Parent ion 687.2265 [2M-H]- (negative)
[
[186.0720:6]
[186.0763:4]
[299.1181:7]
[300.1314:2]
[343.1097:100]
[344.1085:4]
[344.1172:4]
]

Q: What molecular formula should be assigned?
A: C18H17FN2O4
Q: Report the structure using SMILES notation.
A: O=C(O)C1CN(C(=O)c2cc(C3CC3)nc3ccc(F)cc23)CCO1
Q: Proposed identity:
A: 4-(2-cyclopropyl-6-fluoroquinoline-4-carbonyl)morpholine-2-carboxylic acid
Q: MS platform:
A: Bruker timsTOF Pro 2
Q: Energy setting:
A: 60 eV
Q: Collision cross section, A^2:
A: 251.0
